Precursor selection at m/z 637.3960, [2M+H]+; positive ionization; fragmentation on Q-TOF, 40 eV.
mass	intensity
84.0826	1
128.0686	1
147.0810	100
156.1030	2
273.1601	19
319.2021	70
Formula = C18H26N2O3
Precursor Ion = C36H53N4O6+
Fragments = 319.2021 C18H27N2O3+; 273.1601 C16H21N2O2+; 147.0810 C10H11O+
Rdbe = 7
Groups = amide, carbamate, benzene ring, piperidine
Name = ethyl 4-[4-(propan-2-yl)benzamido]piperidine-1-carboxylate
Smiles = CCOC(=O)N1CCC(NC(=O)c2ccc(C(C)C)cc2)CC1
